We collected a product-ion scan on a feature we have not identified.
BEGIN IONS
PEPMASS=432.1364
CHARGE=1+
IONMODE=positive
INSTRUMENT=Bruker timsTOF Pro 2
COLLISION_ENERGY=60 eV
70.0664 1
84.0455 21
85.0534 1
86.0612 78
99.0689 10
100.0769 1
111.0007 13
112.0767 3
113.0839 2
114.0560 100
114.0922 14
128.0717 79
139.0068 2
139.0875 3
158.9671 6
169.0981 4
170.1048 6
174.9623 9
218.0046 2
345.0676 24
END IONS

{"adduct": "[M+H]+", "precursor_ion": "C18H27ClN3O5S+", "formula": "C18H26ClN3O5S", "rdbe": "7", "smiles": "CN(CCN1CCOCC1)C(=O)C1CN(S(=O)(=O)c2ccccc2Cl)CCO1", "name": "4-(2-chlorobenzenesulfonyl)-N-methyl-N-[2-(morpholin-4-yl)ethyl]morpholine-2-carboxamide"}
